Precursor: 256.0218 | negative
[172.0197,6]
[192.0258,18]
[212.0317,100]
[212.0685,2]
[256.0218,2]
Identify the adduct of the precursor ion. [M-H]-
Which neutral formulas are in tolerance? C7H5F2N7S (-1.7 ppm), C8H7N3O7 (+2.6 ppm), C8H11Cl2F2N3 (-2.9 ppm), C6H9F2N3O4S (+3.5 ppm), C11H6F3NO3 (-3.5 ppm); 16 CHNOPSFCl formulas within 5 ppm
Formula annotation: C11H6F3NO3
Assign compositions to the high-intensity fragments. 212.0317 C10H5F3NO-, 192.0258 C10H4F2NO-, 172.0197 C10H3FNO-
What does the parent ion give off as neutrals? CO2 (carbon dioxide) to 212.0317
SMILES: O=C(O)c1c[nH]c2c(C(F)(F)F)cccc2c1=O
Instrument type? Orbitrap ID-X
Which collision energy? 45% (normalized)
